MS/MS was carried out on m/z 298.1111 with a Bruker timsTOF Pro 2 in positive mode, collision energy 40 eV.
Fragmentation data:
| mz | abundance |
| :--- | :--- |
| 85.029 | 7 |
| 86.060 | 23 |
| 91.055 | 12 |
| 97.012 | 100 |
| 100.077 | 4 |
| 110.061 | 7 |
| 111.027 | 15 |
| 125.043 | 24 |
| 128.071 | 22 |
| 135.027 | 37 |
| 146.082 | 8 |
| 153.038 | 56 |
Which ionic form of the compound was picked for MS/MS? [M+H]+. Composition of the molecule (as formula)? C14H19NO4S. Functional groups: carboxylic acid, amide, morpholine, thiophene. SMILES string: O=C(O)CC1CN(C(=O)CCCc2cccs2)CCO1.
